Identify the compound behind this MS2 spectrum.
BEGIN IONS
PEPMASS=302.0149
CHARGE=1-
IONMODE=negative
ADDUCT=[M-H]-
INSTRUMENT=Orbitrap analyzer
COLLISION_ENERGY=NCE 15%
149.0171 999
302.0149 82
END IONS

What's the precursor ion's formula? C14H9ClN3OS-. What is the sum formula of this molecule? C14H10ClN3OS. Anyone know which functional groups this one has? urea; benzene ring; thiazole; aryl chloride. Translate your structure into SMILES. O=C(Nc1nc2ccccc2s1)Nc1ccccc1Cl. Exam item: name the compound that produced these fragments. N-(1,3-benzothiazol-2-yl)-N'-(2-chlorophenyl)urea.
